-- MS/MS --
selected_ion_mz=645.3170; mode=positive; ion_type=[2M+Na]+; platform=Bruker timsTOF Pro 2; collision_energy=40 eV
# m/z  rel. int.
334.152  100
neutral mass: 311.1634
formula: C18H21N3O2
rdbe: 10
